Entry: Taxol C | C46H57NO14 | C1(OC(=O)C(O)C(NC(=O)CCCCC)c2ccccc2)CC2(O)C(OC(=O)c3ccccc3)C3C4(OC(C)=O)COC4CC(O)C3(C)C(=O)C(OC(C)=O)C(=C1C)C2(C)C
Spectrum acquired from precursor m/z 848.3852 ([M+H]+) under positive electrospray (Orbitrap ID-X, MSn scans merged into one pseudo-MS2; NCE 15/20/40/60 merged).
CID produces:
91.054 = 0.561, 105.033 = 0.296, 136.076 = 0.357, 182.081 = 0.329, 234.149 = 0.384, 280.155 = 1.000, 309.149 = 0.322, 327.159 = 0.304.
